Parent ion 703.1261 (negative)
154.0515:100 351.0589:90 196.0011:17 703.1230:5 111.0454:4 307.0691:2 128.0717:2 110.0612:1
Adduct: [2M-H]-
Formula: C14H16N4O3S2
Fragments: 351.0589 C14H15N4O3S2-; 196.0011 C7H6N3S2-; 111.0454 C6H7O2-
Rdbe: 9
Smiles: Cc1ccsc1-c1nsc(NC(=O)NC2CCC(C(=O)O)C2)n1
Instrument: Bruker timsTOF Pro 2
Collision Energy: 20/40/60 eV combined
Ccs: 262.9
